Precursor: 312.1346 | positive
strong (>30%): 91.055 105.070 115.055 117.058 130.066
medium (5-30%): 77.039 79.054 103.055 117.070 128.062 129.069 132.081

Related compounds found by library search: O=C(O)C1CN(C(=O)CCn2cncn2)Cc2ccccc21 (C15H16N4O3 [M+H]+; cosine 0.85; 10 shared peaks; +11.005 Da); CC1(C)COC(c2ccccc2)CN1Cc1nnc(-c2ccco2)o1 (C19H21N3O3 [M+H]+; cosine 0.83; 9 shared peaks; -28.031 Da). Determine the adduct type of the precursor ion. [M+H]+. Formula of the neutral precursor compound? C17H17N3O3. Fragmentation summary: 130.066 C9H8N+; 117.058 C8H7N+; 115.055 C9H7+; 105.070 C8H9+; 91.055 C7H7+. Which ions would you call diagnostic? 91.055 = benzyl/tropylium; 77.039 = phenyl. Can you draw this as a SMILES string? c1ccc(C2CN(Cc3nc(-c4ccoc4)no3)CCO2)cc1. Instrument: Bruker timsTOF Pro 2. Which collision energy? 60 eV. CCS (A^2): 172.2.
